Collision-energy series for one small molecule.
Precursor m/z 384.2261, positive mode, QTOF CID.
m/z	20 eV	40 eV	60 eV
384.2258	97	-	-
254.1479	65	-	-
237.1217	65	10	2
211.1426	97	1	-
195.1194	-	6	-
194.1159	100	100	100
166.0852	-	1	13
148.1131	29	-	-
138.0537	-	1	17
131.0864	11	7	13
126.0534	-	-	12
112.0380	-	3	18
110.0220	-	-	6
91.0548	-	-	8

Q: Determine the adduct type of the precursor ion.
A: [M+H]+
Q: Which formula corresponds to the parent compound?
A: C20H28F3N3O
Q: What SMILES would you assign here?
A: CC1(NC(=O)NCCC2CCN(CC(F)(F)F)CC2)Cc2ccccc2C1
